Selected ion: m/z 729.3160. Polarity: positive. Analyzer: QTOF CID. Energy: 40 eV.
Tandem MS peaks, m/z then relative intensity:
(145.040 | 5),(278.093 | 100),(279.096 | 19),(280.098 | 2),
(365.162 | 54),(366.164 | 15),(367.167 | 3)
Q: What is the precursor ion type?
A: [2M+H]+
Q: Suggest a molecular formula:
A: C20H20N4O3
Q: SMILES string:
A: c1cccn2c(C(=O)Nc3ccc(C)c(C(=O)N4CCOCC4)c3)ncc12
